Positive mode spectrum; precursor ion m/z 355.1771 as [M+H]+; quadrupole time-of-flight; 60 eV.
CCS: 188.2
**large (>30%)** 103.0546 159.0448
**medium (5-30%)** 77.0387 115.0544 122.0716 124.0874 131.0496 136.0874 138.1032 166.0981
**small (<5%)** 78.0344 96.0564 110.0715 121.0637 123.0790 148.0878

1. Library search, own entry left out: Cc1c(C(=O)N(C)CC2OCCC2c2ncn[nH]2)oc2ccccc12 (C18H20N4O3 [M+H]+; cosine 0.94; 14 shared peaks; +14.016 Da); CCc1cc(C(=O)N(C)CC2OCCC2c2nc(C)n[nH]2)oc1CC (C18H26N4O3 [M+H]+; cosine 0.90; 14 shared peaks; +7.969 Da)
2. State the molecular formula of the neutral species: C19H22N4O3
3. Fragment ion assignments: 166.0981 C8H12N3O+, 159.0448 C10H7O2+, 136.0874 C7H10N3+, 131.0496 C9H7O+, 124.0874 C6H10N3+, 122.0716 C6H8N3+, 103.0546 C8H7+, 77.0387 C6H5+
4. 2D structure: c1(C)n[nH]c(C2CCOC2CN(C)C(=O)c2oc3ccccc3c2C)n1
